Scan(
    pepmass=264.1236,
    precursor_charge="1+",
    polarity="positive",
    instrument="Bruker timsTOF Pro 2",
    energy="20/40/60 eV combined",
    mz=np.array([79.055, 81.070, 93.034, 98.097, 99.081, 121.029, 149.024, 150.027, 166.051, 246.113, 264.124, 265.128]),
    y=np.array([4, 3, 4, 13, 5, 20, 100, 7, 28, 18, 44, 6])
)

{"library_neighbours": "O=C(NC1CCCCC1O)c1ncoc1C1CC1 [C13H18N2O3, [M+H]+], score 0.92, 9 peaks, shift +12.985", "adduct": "[M+H]+", "neutral_mass": "263.1158", "formula": "C14H17NO4", "fragments": "246.113 C14H16NO3+; 166.051 C8H8NO3+; 149.024 C8H5O3+; 121.029 C7H5O2+; 98.097 C6H12N+", "rdbe": "7", "groups": "carboxylic acid, amide, benzene ring", "smiles": "CC1(C)OCCC1NC(=O)c1ccc(C(=O)O)cc1"}
